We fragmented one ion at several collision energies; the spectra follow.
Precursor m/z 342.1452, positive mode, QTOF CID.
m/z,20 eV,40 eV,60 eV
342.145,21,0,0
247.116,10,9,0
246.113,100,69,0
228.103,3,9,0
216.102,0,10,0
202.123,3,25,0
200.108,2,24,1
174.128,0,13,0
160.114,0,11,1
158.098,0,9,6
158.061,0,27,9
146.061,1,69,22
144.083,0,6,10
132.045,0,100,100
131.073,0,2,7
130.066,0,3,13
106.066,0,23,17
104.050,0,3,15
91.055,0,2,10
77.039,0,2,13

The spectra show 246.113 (C14H16NO3+) as the strongest signal at low energy, with 132.045 (C8H6NO+) taking its place at high energy.
Adduct	[M+H]+
Fragments	246.113 C14H16NO3+; 216.102 C13H14NO2+; 202.123 C13H16NO+; 200.108 C13H14NO+; 174.128 C12H16N+; 160.114 C11H14N+; 158.061 C10H8NO+; 146.061 C9H8NO+
Formula	C18H19N3O4
Smiles	CC1(C)CC1(C(=O)O)C(=O)Nc1cccc(Cn2cccnc2=O)c1
